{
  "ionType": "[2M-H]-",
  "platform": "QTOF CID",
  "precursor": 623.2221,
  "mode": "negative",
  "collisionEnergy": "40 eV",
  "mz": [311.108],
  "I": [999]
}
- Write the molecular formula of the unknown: C14H20N2O4S
- Which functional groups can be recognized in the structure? carboxylic acid; tertiary amine; sulfonamide; benzene ring; pyrrolidine
- Propose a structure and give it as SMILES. CNS(=O)(=O)c1ccc(CN2CCCC2(C)C(=O)O)cc1
